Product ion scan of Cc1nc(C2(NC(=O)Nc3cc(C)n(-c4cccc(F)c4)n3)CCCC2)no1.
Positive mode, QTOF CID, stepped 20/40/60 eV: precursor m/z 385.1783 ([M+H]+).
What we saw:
ms2 <- data.frame(peak_mz = c(67.0548, 82.0657, 84.0812, 109.0770, 135.0489, 148.0567, 149.0548, 150.0674, 151.0849, 168.1139, 175.0669, 192.0939, 218.0730, 235.0991, 301.1451, 385.1786),
  relInt = c(5, 3, 21, 36, 8, 12, 6, 7, 42, 23, 6, 100, 91, 16, 3, 22),
  label = c("C5H7+", "C5H8N+", "C5H10N+", NA, NA, NA, NA, NA, "C8H11N2O+", NA, "C10H8FN2+", "C10H11FN3+", "C11H9FN3O+", "C11H12FN4O+", NA, "C19H22FN6O2+"))
